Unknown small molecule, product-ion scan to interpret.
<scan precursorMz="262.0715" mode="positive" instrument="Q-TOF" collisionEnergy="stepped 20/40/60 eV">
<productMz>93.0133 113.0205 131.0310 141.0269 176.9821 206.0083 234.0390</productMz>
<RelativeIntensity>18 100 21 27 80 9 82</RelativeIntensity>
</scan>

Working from [M+H-H2O]+: M = 262.0715 + 17.0033 = 279.0748 Da.
Candidate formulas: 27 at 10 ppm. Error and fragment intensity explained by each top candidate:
C11H15F2NO3S +2.6 ppm, 100%
C8H14ClN5O4 +4.9 ppm, 95%
C8H13F4NO5 +6.5 ppm, 86%
Peak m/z 93.0133 is consistent with C6H2F+, a subformula of C11H15F2NO3S but not of C8H14ClN5O4.
Of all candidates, C11H15F2NO3S explains the product ions best (+2.6 ppm, RDBE 4).
Fragment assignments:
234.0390 C9H10F2NO2S+, loss of ethylene (C2H4)
206.0083 C7H6F2NO2S+, loss of C4H8
176.9821 C6H3F2O2S+, loss of C5H11N
113.0205 C6H3F2+, loss of C5H11NO2S
93.0133 C6H2F+, loss of C5H12FNO2S
Substructures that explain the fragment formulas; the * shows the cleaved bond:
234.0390 *C(CC)NS(=O)(=O)c1ccc(F)c(F)c1
206.0083 *C(*)NS(=O)(=O)c1ccc(F)c(F)c1
176.9821 *S(=O)(=O)c1ccc(F)c(F)c1
113.0205 *c1ccc(F)c(F)c1
ID: CCC(CCO)NS(=O)(=O)c1ccc(F)c(F)c1  FORMULA: C11H15F2NO3S
